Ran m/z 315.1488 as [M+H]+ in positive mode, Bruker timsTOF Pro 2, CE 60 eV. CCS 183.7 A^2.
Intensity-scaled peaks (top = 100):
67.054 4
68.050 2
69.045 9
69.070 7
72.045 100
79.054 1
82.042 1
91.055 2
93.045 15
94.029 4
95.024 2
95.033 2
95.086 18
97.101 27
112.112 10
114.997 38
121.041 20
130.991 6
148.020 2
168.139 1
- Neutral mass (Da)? 314.1413
- Precursor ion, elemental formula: C13H23N4O3S+
- Can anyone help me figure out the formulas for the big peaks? 121.041 C6H5N2O+; 114.997 C3H3N2OS+; 97.101 C7H13+; 95.086 C7H11+; 72.045 C3H6NO+
- Annotate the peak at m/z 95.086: C7H11+
- What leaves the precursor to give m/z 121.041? C7H18N2O2S
- Empirical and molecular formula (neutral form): C13H22N4O3S
- Ring/double-bond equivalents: 5
- What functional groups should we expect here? amide, sulfonamide, pyrazole
- Give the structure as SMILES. C(CC(=O)NC1CCCC(C)C1)n1cc(S(N)(=O)=O)cn1
- Proper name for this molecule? N-(3-methylcyclohexyl)-3-(4-sulfamoyl-1H-pyrazol-1-yl)propanamide
